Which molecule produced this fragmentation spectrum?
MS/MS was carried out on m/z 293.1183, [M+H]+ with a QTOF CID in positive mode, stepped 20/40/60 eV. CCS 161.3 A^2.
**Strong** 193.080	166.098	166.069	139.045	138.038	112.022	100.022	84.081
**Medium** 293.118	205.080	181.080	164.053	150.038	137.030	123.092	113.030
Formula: C12H16N6OS
Smiles: Cc1csc(C2CCCCN2C(=O)Cn2cnnn2)n1
